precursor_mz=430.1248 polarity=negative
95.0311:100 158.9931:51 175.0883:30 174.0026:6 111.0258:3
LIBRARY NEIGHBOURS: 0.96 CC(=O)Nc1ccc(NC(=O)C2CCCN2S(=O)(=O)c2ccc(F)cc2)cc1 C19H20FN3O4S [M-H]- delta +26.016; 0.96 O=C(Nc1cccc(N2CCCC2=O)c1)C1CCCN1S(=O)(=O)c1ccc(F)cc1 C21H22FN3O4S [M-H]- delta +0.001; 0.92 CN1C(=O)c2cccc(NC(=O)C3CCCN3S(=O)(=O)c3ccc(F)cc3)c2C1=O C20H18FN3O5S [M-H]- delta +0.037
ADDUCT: [M-H]-
CANDIDATE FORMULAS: C15H28Cl2FN5O2S (-0.9 ppm), C21H22FN3O4S (+1.3 ppm), C12H26Cl2F3N5O4 (+1.6 ppm), C15H25Cl2F6N3 (-2.1 ppm); 211 CHNOPSFCl formulas within 10 ppm
FORMULA: C21H22FN3O4S
FRAGMENTS: 174.0026 C6H5FNO2S-, 158.9931 C6H4FO2S-, 95.0311 C6H4F-
SMILES: O=C(Nc1ccc(N2CCCC2=O)cc1)C1CCCN1S(=O)(=O)c1ccc(F)cc1
INSTRUMENT: Bruker timsTOF Pro 2
COLLISION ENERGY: 60 eV
CCS: 200.8
